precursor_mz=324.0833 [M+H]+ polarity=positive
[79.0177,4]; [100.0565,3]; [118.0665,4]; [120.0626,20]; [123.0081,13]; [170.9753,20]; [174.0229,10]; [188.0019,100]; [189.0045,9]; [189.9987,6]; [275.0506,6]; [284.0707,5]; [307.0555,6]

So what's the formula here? C11H15F2N3O4S
Which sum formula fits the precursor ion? C11H16F2N3O4S+
Which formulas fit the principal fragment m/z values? 307.0555 C11H13F2N2O4S+; 284.0707 C11H14N3O4S+; 275.0506 C10H12FN2O4S+; 188.0019 C6H6NO4S+; 170.9753 C6H3O4S+; 120.0626 C5H8F2N+; 79.0177 C5H3O+
In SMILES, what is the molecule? C1CNCC(NC(=O)c2cc(S(N)(=O)=O)c(C)o2)C1(F)F
Instrument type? Bruker timsTOF Pro 2
Which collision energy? 40 eV
CCS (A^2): 175.8
